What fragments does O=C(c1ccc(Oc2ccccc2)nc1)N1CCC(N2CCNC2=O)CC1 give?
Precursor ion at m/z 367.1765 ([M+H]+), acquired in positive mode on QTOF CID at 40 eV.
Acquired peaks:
#peak_mz	height (%)	annotation
142.066	6.3	C10H8N+
170.061	23.1	C11H8NO+
198.056	100.0	C12H8NO2+
